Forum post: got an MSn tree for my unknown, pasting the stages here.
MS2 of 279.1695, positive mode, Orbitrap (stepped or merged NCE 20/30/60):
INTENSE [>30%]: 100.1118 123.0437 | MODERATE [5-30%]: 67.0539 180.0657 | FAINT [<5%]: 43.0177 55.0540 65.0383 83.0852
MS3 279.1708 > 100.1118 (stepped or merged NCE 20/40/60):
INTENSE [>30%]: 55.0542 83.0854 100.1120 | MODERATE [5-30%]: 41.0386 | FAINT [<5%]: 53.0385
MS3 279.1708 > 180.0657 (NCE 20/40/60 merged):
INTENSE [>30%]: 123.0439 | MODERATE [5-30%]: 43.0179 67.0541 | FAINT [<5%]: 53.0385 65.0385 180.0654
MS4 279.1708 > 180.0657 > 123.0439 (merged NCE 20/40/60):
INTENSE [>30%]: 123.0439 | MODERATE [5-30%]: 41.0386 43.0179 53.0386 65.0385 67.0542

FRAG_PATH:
C15H23N2O3+ -(C9H9NO3)-> C6H14N+
C15H23N2O3+ -(C6H13N)-> C9H10NO3+ -(C2H3NO)-> C7H7O2+
{"adduct": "[M+H]+", "formula": "C15H22N2O3", "smiles": "Cc1coc(C)c1C(=O)NCC(=O)NC1CCCCC1"}
